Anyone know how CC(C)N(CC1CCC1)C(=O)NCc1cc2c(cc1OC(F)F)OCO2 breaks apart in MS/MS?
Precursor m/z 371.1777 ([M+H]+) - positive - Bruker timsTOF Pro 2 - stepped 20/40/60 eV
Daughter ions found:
69.0701[27.2] C5H9+
77.0388[8.3] C6H5+
86.0603[24.8] C4H8NO+
95.0294[6.5]
97.0451[11.7]
121.0287[4.2] C7H5O2+
128.1436[22.1] C8H18N+
135.0441[3.5] C8H7O2+
151.0397[87.2]
153.0352[35.0]
154.1232[100.0] C9H16NO+
178.0507[12.2]
183.1490[4.2] C10H19N2O+
201.0364[93.7] C9H7F2O3+
351.1719[9.3] C18H24FN2O4+
371.1783[48.3] C18H25F2N2O4+
Collision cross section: 184.7
